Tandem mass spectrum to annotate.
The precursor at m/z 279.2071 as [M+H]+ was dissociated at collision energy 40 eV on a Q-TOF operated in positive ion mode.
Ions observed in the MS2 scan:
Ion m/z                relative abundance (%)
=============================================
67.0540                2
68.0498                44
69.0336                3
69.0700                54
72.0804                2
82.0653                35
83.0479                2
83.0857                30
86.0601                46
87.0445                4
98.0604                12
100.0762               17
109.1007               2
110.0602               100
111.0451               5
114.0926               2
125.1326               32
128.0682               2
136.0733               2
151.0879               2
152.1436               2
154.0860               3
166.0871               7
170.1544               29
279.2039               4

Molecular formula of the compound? C16H26N2O2
Best-matching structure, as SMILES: Cc1noc(C)c1CNC(=O)C1(C)CCC(C)C1(C)C
